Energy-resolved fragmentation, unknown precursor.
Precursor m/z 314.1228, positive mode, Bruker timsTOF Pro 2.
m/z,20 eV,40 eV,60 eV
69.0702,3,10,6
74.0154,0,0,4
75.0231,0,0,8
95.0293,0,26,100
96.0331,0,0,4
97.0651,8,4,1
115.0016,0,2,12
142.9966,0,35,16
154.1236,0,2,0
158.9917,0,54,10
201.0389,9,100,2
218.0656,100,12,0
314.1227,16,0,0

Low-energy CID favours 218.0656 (C9H13FNO2S+), whereas high-energy CID favours 95.0293 (C6H4F+).
Anyone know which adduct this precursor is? [M+H]+. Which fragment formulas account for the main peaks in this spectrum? 218.0656 C9H13FNO2S+; 201.0389 C9H10FO2S+; 158.9917 C6H4FO2S+; 142.9966 C6H4FOS+; 115.0016 C5H4FS+; 95.0293 C6H4F+. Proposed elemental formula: C15H20FNO3S. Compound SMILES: O=C(NCCCS(=O)(=O)c1cccc(F)c1)C1CCCC1.
